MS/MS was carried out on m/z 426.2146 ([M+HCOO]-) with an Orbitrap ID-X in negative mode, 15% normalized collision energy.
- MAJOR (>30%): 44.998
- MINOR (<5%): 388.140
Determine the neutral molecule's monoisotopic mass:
381.2165
Top-ranked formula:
C21H27N5O2
What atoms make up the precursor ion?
C22H28N5O4-
Tentative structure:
O=C(NC1CCCCC1)c1cn(CC2CC(=O)N(Cc3ccccc3)C2)nn1
Name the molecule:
1-[(1-benzyl-5-oxopyrrolidin-3-yl)methyl]-N-cyclohexyl-1H-1,2,3-triazole-4-carboxamide
